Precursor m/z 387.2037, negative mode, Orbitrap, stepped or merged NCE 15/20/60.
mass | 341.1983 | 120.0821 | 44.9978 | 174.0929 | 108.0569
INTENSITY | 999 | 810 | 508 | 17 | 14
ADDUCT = [M+HCOO]-
FORMULA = C19H26N4O2
FRAGMENTS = 341.1983 C19H25N4O2-, 120.0821 C8H10N-
SMILES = Cc1ccc(NC(=O)C(C)Nc2cnn(CC3CCCO3)c2)cc1C
